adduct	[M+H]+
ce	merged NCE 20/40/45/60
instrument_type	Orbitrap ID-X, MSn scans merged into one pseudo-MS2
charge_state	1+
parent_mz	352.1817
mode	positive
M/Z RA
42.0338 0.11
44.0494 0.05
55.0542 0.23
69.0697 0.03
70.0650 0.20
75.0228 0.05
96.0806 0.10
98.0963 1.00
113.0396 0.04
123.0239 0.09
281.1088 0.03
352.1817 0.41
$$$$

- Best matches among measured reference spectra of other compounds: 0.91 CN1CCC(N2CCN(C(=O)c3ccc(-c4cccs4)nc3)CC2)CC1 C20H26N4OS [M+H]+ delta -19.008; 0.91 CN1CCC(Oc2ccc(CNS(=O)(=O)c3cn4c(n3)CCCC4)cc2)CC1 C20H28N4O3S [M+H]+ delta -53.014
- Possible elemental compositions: C21H22FN3O (-0.8 ppm), C23H26ClN (-2.7 ppm), C17H31Cl2NO2 (+3.5 ppm), C18H23F2N3O2 (-4.0 ppm), C16H25N5O2S (+4.3 ppm); 21 CHNOPSFCl formulas within 5 ppm
- What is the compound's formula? C21H22FN3O
- To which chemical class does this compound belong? Indoles and derivatives / Indoles
- Connectivity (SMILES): CN1CCC(c2c[nH]c3ccc(NC(=O)c4ccc(F)cc4)cc23)CC1
